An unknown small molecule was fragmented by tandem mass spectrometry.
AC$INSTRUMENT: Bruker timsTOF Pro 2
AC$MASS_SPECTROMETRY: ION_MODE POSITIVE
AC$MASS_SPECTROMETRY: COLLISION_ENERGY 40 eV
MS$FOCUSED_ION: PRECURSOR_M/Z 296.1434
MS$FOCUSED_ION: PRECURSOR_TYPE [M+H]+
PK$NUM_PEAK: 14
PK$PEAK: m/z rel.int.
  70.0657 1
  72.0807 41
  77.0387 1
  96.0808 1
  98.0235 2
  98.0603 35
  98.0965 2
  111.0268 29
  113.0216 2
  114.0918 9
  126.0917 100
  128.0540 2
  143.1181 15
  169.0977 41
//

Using [M+H]+, the arithmetic 296.1434 - 1.0073 gives 295.1361 Da for M.
Got 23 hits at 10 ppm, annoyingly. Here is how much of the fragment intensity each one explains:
C11H22FN3O3S -1.6 ppm, 99%
C14H21N3O2S +2.3 ppm, 99%
C11H19F2N3O4 +6.0 ppm, 88%
C14H18FN3O3 +9.8 ppm, 89%
Fragment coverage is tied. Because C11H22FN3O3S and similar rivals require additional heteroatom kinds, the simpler C14H21N3O2S is chosen (+2.3 ppm; RDBE 6).
Assign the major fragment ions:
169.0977 C8H13N2O2+, loss of C6H9NS
126.0917 C7H12NO+, loss of C7H10N2OS
111.0268 C6H7S+, loss of C8H15N3O2
98.0603 C5H8NO+, loss of C9H14N2OS
72.0807 C4H10N+, loss of C10H12N2O2S
Annotation: c1ccsc1CCNC(=O)NCCC(=O)N1CCCC1, C14H21N3O2S
